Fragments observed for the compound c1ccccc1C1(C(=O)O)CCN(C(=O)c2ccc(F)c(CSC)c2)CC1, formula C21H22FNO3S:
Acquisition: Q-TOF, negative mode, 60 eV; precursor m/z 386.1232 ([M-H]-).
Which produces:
strong (>30%): 176.052. medium (5-30%): 140.010 175.044. weak (<5%): 109.046 134.020 162.036 164.052.
